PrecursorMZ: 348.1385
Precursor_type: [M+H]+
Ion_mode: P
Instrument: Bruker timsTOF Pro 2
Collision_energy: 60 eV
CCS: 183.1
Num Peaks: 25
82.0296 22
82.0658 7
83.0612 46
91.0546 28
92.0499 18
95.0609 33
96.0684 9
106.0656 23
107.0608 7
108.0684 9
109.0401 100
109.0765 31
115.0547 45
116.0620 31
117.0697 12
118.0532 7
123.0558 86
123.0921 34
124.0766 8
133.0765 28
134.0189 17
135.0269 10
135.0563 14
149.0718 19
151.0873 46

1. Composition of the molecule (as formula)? C17H21N3O3S
2. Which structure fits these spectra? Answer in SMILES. CC(C)c1nn(C)cc1C(=O)NCC1CS(=O)(=O)c2ccccc21
